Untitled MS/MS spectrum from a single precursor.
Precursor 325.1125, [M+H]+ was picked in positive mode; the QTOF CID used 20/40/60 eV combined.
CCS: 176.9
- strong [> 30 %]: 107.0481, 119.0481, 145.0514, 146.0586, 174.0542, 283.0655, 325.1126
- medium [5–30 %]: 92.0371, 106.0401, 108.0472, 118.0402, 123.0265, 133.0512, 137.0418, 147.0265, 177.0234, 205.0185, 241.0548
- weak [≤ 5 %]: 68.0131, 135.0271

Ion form [M+H]+; neutral M computed as 325.1125 - 1.0073 = 324.1052.
10 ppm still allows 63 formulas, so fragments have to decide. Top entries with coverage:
C14H17FN4O2S -1.2 ppm, 83%
C9H18ClFN8S +1.4 ppm, 77%
C12H11F3N8 -2.0 ppm, 70%
C17H16N4OS +2.3 ppm, 99%
C14H14F2N4O3 +5.6 ppm, 72%
Since C17H16N4OS explains more fragment intensity than any rival, it was chosen (+2.3 ppm, RDBE 12).
Assigned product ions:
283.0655 C14H11N4OS+, loss of propene (C3H6)
205.0185 C8H5N4OS+, loss of C9H12
174.0542 C8H6N4O+, loss of C9H11S
145.0514 C7H5N4+, loss of C10H12OS
106.0401 C5H4N3+, loss of C12H13NOS
Here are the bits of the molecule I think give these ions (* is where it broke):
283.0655 *c1ccc(SCc2cc(O)n3ncc(C#N)c3n2)cc1
205.0185 *SCc1cc(O)n2ncc(C#N)c2n1
174.0542 *Cc1cc(O)n2ncc(C#N)c2n1
145.0514 *c1cc(*)n2ncc(C#N)c2n1
Candidate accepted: CC(C)c1ccc(SCc2cc(O)n3ncc(C#N)c3n2)cc1, C17H16N4OS.
